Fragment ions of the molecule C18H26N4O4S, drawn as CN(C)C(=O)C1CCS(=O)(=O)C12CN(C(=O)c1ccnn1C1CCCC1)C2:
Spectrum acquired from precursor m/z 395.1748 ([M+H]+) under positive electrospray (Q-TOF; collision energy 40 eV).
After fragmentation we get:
mz:95.0246; i:100; assignment:C4H3N2O+ / mz:109.0291; i:11 / mz:122.0600; i:14; assignment:C7H8NO+ / mz:138.0924; i:11; assignment:C8H12NO+ / mz:150.0907; i:11; assignment:C9H12NO+ /
mz:167.1172; i:21; assignment:C9H15N2O+ / mz:216.0767; i:10; assignment:C11H10N3O2+ / mz:217.0861; i:12 / mz:218.0935; i:10; assignment:C11H12N3O2+ / mz:234.1112; i:13 /
mz:247.1203; i:12; assignment:C12H15N4O2+ / mz:262.1423; i:11
Collision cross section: 289.4
